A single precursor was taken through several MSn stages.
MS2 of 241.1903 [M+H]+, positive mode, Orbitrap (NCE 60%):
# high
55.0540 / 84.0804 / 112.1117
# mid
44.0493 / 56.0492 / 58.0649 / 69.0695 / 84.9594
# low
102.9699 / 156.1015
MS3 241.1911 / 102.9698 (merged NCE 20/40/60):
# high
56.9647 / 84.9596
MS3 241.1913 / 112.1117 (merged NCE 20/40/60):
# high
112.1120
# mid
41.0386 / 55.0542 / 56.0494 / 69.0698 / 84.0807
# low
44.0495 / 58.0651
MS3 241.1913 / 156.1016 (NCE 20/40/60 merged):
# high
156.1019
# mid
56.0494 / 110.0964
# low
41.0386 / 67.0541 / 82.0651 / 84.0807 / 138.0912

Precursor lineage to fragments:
C13H25N2O2+, minus C6H11NO2 gives C7H14N+
C13H25N2O2+, minus C5H11N gives C8H14NO2+
1. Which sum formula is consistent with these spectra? C13H24N2O2
2. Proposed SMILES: CCN1CCC(N2CCC(C(=O)O)CC2)CC1
